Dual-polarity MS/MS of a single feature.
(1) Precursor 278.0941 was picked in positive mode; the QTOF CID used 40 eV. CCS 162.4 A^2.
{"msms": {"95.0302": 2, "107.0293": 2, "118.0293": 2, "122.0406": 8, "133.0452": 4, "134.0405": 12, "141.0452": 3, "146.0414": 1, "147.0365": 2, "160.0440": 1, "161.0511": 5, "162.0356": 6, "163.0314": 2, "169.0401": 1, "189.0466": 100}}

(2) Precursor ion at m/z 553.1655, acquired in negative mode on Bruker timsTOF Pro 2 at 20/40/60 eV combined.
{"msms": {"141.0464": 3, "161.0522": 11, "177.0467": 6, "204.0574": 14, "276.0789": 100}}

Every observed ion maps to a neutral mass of 277.0868 from 278.0941 as [M+H]+; 277.0864 from 553.1655 as [2M-H]-.
Best-fit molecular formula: C13H12FN3O3. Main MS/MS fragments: from the [M+H]+ precursor, 189.0466 C10H6FN2O+, 161.0511 C9H6FN2+, 141.0452 C9H5N2+. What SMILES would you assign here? O=C(O)CCNC(=O)c1cnn(-c2ccccc2F)c1.
